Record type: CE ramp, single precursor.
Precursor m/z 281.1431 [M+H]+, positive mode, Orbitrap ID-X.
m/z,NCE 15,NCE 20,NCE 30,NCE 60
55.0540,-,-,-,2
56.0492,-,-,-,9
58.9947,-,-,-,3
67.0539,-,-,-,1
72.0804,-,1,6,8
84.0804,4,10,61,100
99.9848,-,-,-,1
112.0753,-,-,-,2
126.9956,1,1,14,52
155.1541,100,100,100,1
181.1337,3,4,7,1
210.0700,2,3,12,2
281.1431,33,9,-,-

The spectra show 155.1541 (C9H19N2+) as the strongest signal at low energy, with 84.0804 (C5H10N+) taking its place at high energy.
{"formula": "C13H20N4OS", "smiles": "O=C(Nc1nccs1)N1CCCC1CN1CCCC1"}
